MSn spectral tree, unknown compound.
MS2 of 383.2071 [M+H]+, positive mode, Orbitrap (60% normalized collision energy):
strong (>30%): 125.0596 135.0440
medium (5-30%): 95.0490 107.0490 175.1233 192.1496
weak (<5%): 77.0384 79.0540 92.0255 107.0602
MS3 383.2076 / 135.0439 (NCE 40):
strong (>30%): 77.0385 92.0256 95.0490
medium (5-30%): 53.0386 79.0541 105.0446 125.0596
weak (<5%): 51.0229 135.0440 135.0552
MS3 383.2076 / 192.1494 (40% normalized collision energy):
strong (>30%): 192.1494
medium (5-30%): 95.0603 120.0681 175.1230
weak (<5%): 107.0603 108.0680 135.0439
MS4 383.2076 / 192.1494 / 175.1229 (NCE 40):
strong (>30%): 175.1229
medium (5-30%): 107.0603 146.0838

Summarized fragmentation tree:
C21H27N4O3+, minus C13H20N4O gives C8H7O2+
C21H27N4O3+, minus C10H9NO3 gives C11H18N3+, minus H3N gives C11H15N2+
FORMULA	C21H26N4O3
SMILES	COc1cccc(C(=O)NCC(=O)NCC2CCN(c3ccncc3)CC2)c1
